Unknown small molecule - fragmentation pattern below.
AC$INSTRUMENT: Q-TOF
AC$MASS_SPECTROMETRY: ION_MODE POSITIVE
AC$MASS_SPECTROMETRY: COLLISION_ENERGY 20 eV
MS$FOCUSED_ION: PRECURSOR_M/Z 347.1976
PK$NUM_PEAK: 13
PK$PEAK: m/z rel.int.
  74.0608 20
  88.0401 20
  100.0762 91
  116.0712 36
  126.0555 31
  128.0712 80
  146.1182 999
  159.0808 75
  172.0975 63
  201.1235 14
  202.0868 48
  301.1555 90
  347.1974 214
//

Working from [M+H]+: M = 347.1976 - 1.0073 = 346.1903 Da.
Filtering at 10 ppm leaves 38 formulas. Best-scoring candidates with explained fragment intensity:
C12H26N8O2S +1.1 ppm, 92%
C10H28FN6O4P +2.8 ppm, 89%
C19H26N2O4 +3.1 ppm, 100%
C13H27N6O3P +6.1 ppm, 92%
C12H23FN8O3 +7.5 ppm, 92%
Fragment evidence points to C19H26N2O4; deviation +3.1 ppm, 8 rings plus double bonds.
Major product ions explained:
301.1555 C17H21N2O3+, loss of ethanol (C2H6O)
202.0868 C12H12NO2+, loss of C7H15NO2
172.0975 C8H14NO3+, loss of C11H13NO
159.0808 C11H11O+, loss of C8H16N2O3
146.1182 C7H16NO2+, loss of C12H11NO2
128.0712 C6H10NO2+, loss of C13H17NO2
100.0762 C5H10NO+, loss of C14H17NO3; methylene-morpholinium
The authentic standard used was 2-(ethoxymethyl)-N-[2-(2-methyl-1-benzofuran-3-yl)ethyl]morpholine-4-carboxamide, C19H26N2O4, SMILES N1(C(=O)NCCc2c(C)oc3ccccc23)CCOC(COCC)C1.
